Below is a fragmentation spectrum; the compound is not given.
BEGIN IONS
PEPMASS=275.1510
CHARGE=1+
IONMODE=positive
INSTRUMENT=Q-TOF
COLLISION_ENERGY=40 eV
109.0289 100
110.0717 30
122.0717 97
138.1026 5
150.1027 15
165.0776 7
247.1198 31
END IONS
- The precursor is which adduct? [M+H]+
- Formula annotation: C14H18N4O2
- Functional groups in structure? amide; furan
- Proposed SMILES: Cc1ccc(C(=O)NCc2nnc(C3CCC3)n2C)o1
- Best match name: N-[(5-cyclobutyl-4-methyl-4H-1,2,4-triazol-3-yl)methyl]-5-methylfuran-2-carboxamide
